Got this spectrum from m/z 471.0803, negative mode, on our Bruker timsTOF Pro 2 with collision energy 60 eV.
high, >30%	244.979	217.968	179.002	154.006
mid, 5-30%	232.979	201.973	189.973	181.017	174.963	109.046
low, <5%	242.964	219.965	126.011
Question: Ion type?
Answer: [M+HCOO]-
Question: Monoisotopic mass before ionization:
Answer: 426.0816
Question: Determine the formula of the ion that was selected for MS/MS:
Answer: C20H21ClFN2O6S-
Question: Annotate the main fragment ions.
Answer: 244.979 C8H6ClN2O3S-, 217.968 C7H5ClNO3S-, 154.006 C7H5ClNO-
Question: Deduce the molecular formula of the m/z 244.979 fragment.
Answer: C8H6ClN2O3S-
Question: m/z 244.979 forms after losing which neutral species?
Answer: C12H15FO3
Question: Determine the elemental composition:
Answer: C19H20ClFN2O4S
Question: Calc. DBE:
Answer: 10
Question: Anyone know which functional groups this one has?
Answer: amide; alcohol; sulfonamide; benzene ring; piperidine; aryl fluoride; aryl chloride
Question: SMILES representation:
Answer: NC(=O)c1cc(Cl)cc(S(=O)(=O)N2CCC(O)(Cc3ccccc3F)CC2)c1
